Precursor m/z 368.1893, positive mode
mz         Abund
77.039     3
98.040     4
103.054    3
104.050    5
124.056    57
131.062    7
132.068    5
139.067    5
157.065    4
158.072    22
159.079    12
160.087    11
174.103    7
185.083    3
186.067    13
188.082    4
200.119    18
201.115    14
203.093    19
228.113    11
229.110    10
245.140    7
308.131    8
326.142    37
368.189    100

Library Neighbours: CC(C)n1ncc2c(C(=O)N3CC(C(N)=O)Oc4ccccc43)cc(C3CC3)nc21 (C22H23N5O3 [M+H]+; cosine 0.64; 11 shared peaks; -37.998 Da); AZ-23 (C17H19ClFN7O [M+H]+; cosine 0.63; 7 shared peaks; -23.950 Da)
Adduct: [M+H]+
Formula: C20H22FN5O
Precursor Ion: C20H23FN5O+
Fragments: 326.142 C17H17FN5O+, 203.093 C10H11N4O+, 186.067 C10H8N3O+, 160.087 C9H10N3+, 124.056 C7H7FN+
Smiles: CC(NC(=O)c1cc(C2CC2)nc2c1cnn2C(C)C)c1ncccc1F
Instrument: Bruker timsTOF Pro 2
Collision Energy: stepped 20/40/60 eV
Ccs: 196.6
